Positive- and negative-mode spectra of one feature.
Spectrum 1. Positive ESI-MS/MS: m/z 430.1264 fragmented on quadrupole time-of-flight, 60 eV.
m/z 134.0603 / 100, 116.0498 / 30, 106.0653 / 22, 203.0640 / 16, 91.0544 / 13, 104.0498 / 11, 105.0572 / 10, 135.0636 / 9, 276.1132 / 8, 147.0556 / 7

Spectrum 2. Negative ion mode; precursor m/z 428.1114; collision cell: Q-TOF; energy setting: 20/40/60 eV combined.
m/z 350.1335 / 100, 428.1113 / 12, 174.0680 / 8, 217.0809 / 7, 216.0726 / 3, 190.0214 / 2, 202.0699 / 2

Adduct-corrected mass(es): 429.1191 from 430.1264 as [M+H]+, 429.1187 from 428.1114 as [M-H]-.
What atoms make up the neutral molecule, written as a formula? C21H23N3O3S2
Assigned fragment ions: from the [M+H]+ precursor, 203.0640 C11H11N2S+; 134.0603 C8H8NO+; 116.0498 C8H6N+; 106.0653 C7H8N+; 91.0544 C7H7+
Deduced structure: CC(C)c1ccc(-c2csc(NC(=O)c3ccccc3N(C)S(C)(=O)=O)n2)cc1
